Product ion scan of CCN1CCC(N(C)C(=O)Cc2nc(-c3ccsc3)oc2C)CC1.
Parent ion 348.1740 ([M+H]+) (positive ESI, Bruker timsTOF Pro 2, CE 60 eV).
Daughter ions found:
82.066 (7, C5H8N+), 82.994 (3, C4H3S+), 84.081 (40, C5H10N+), 97.089 (2, C6H11N+), 110.007 (51), 110.097 (8, C7H12N+), 110.991 (69), 112.112 (100, C7H14N+), 178.033 (39, C9H8NOS+), 206.028 (24, C10H8NO2S+)
Collision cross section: 182.1
